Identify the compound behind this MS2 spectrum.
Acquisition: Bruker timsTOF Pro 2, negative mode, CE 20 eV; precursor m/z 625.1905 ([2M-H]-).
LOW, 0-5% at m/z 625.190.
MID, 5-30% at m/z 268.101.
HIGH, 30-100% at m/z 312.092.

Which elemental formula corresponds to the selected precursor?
C28H37N2O10S2-
Proposed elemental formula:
C14H19NO5S
Anyone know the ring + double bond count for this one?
6
Structure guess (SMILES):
CCS(=O)(=O)c1ccc(CNC(=O)C(C)(C)C(=O)O)cc1
Proper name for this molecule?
2-({[4-(ethanesulfonyl)phenyl]methyl}carbamoyl)-2,2-dimethylacetic acid
